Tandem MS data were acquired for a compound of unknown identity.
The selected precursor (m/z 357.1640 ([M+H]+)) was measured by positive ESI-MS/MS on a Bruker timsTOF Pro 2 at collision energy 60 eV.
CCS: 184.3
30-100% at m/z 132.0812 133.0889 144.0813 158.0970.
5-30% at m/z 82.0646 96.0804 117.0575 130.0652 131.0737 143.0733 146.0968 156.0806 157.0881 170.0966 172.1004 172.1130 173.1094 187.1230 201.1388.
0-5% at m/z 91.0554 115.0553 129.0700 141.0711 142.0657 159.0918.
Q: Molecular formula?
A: C20H24N2O2S
Q: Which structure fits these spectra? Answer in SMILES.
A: Cc1ccc(S(=O)(=O)N2c3ccc(C)cc3C3CN(C)CCC32)cc1
